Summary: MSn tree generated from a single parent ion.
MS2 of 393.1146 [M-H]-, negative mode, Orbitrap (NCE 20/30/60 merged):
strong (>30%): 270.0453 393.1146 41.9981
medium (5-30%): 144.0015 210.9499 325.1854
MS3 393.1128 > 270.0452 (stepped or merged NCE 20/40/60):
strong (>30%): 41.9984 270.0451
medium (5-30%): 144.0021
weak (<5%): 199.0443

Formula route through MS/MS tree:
C18H19ClFN4O3- -(C7H9NO)-> C11H10ClFN3O2-
Formula: C18H20ClFN4O3
Smiles: C1(=O)CC(NC(=O)NC2CCN(c3ccc(F)c(Cl)c3)C2=O)CN1C1CC1
